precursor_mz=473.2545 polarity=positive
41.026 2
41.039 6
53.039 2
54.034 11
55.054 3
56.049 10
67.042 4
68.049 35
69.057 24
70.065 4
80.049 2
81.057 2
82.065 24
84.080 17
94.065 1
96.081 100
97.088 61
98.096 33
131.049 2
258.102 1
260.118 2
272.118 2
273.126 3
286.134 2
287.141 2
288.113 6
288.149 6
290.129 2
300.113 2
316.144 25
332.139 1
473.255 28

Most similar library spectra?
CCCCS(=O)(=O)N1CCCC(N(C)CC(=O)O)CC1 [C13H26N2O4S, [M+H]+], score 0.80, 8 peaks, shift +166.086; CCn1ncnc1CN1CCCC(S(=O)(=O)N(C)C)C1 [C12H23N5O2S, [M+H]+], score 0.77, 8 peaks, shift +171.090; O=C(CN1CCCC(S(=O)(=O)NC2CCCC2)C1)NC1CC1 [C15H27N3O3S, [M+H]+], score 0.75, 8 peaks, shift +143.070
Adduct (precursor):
[M+H]+
Formula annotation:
C28H32N4O3
Annotated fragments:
97.088 C6H11N+, 96.081 C6H10N+, 68.049 C4H6N+
Predicted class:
Benzenoids / Phenol ethers
Q: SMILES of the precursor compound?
c12cc(ccc1OCCN1CCCC1)Nc1nccc(n1)-c1cccc(c1)COCC=CCOC2
Putative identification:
Pacritinib
Which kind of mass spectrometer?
Orbitrap ID-X, MSn scans merged into one pseudo-MS2
Which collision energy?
stepped or merged NCE 20/40/45/60
